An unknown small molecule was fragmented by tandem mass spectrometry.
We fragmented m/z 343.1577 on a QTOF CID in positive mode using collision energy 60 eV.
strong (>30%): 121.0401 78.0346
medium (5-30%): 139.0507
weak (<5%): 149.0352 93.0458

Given [M+H]+, one obtains M = 343.1577 - 1.0073 = 342.1504 Da.
The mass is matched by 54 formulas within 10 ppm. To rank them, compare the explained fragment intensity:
C15H20F2N4O3 +0.2 ppm, 100%
C10H18N10O4 -2.4 ppm, 100%
C18H19FN4O2 +3.6 ppm, 100%
NOTE: C18H19FN4O2 and C10H18N10O4 tie on coverage -> reporting C18H19FN4O2 (+3.6 ppm, RDBE 11)
Peak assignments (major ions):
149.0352 C7H5N2O2+, loss of C11H15FN2
121.0401 C6H5N2O+, loss of C12H15FN2O
With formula C18H19FN4O2, the structure that explains the spectrum is NC(=O)c1ccc(C(=O)N2CCC(Nc3ccccc3F)CC2)nc1.
